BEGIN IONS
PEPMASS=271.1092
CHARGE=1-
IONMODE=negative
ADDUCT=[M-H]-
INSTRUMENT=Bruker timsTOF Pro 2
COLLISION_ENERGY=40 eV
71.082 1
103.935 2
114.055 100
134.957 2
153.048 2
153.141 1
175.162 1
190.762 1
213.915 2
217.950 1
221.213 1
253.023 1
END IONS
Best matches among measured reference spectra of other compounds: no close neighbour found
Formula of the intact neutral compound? C15H16N2O3
Fragment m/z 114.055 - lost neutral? C10H7NO
Report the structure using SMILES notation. c1(-c2ccccc2)cc(CN2CCCC2C(=O)O)on1
